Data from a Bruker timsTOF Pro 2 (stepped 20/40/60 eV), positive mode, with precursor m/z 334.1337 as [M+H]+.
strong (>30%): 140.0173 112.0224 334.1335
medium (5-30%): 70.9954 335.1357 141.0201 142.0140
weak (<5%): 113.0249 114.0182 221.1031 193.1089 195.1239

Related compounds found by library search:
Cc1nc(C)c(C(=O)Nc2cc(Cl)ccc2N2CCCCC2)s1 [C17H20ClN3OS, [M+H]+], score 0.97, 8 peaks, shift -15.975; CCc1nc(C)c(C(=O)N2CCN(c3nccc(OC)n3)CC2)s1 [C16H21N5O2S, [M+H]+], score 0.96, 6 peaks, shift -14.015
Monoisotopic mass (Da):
333.1259
What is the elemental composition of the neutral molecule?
C15H19N5O2S
Determine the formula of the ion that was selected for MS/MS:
C15H20N5O2S+
What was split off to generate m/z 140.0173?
C9H14N4O
SMILES:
COc1ccnc(N2CCN(C(=O)c3sc(C)nc3C)CC2)n1
